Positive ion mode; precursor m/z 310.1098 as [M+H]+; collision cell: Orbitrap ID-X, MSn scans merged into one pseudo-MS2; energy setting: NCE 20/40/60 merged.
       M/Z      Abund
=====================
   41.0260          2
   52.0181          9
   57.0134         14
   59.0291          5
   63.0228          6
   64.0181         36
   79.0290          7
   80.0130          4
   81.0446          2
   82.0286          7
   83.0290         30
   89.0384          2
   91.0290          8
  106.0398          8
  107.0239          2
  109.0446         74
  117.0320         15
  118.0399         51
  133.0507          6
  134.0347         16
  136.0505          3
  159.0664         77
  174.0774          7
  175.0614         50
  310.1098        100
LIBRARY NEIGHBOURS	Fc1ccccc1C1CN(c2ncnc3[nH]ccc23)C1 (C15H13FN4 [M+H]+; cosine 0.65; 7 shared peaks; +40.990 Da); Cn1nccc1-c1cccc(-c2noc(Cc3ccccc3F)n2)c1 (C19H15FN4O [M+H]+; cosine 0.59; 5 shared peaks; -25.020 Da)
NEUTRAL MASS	309.1026
CANDIDATE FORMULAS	C16H12FN5O (-0.2 ppm), C9H20N5O3PS (+0.2 ppm), C6H18F3N7S2 (+2.6 ppm), C7H18ClF2N5O4 (+3.2 ppm); 21 CHNOPSFCl formulas within 5 ppm
FORMULA	C16H12FN5O
PRECURSOR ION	C16H13FN5O+
FRAGMENTS	174.0774 C8H8N5+; 118.0399 C6H4N3+; 117.0320 C6H3N3+; 109.0446 C7H6F+
NAME	5-[(4-FLUOROPHENYL)METHYL]-3-{3-METHYL-[1,2,4]TRIAZOLO[4,3-A]PYRIDIN-6-YL}-1,2,4-OXADIAZOLE
SMILES	n1nc2ccc(-c3noc(Cc4ccc(F)cc4)n3)cn2c1C
